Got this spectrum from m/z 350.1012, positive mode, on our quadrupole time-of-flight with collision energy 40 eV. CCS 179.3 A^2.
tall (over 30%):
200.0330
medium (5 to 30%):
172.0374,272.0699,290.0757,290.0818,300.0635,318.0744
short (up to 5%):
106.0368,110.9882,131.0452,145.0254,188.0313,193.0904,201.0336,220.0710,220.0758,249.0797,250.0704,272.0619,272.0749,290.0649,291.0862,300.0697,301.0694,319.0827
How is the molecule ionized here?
[M+H]+
Assigned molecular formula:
C18H14F3NO3
Name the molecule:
3-(methoxymethyl)-N-[4-(trifluoromethyl)phenyl]-1-benzofuran-2-carboxamide
Candidate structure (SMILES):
COCc1c(C(=O)Nc2ccc(C(F)(F)F)cc2)oc2ccccc12
